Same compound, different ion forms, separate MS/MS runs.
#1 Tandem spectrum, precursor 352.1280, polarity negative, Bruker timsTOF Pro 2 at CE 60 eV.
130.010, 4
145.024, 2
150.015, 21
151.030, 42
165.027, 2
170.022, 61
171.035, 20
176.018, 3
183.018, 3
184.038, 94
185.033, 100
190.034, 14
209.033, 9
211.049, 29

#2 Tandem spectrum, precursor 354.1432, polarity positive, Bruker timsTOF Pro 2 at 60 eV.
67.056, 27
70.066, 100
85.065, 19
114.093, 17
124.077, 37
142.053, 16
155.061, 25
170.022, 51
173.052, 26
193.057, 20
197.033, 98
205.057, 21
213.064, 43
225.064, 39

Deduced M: 353.1353 from 352.1280 as [M-H]-; 353.1359 from 354.1432 as [M+H]+.
formula: C17H18F3N3O2
fragments: from the [M-H]- precursor, 211.049 C10H6F3N2-; 185.033 C8H4F3N2-; 184.038 C9H5F3N-; 170.022 C8H3F3N-; 151.030 C10H3N2-
smiles: N#Cc1ccc(NC2CCN(C3CCOCC3)C2=O)cc1C(F)(F)F
name: 4-{[1-(oxan-4-yl)-2-oxopyrrolidin-3-yl]amino}-2-(trifluoromethyl)benzonitrile
